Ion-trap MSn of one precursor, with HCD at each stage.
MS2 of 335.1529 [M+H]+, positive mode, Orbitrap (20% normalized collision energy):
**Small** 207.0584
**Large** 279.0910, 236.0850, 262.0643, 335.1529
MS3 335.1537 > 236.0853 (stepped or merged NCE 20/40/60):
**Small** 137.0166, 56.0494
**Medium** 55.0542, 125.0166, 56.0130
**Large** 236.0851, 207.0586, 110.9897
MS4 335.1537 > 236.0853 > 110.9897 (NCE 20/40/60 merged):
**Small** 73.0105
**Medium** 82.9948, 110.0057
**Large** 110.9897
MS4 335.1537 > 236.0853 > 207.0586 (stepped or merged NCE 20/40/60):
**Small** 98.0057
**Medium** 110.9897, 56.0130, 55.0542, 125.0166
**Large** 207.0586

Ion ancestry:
C16H23N4O2S+ -(C5H9NO)-> C11H14N3OS+ -(CH3N)-> C10H11N2OS+
Q: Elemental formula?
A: C16H22N4O2S
Q: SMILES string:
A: CC(C)(C)NC(=O)N1CCCC(c2nnc(-c3ccsc3)o2)C1
